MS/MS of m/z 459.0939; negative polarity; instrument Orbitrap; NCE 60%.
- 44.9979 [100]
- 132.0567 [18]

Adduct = [M+HCOO]-
Candidate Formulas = C20H16F2N4O2S (-1.2 ppm), C18H10F4N8 (-1.8 ppm), C21H22Cl2F2O2 (-1.9 ppm); 127 CHNOPSFCl formulas within 5 ppm
Formula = C20H16F2N4O2S
Smiles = Cc1nnc2ccc(S(=O)(=O)N(Cc3ccccc3)c3cc(F)cc(F)c3)cn12
